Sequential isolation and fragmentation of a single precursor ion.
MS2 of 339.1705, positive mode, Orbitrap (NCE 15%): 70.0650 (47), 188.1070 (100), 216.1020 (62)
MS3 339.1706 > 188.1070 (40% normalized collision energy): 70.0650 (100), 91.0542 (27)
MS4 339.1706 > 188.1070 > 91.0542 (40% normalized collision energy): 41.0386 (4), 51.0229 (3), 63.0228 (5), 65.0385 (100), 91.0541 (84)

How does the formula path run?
C20H23N2O3+ -(C8H9NO2)-> C12H14NO+ -(C5H7NO)-> C7H7+
Adduct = [M+H]+
Formula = C20H22N2O3
Smiles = Cc1ccc(NC(=O)C2CCCN2C(=O)Cc2ccccc2)c(O)c1
